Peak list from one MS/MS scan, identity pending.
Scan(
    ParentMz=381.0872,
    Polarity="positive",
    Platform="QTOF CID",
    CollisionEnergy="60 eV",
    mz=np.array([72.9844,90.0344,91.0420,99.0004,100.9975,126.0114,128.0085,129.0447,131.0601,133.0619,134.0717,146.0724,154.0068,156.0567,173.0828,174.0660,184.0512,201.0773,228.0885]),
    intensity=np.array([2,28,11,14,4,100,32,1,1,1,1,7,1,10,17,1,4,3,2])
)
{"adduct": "[M+H]+", "formula": "C18H13ClN6O2", "smiles": "O=C(Cc1ccc(Cl)cn1)Nc1ccc(-n2ncc3c(=O)[nH]cnc32)cc1"}
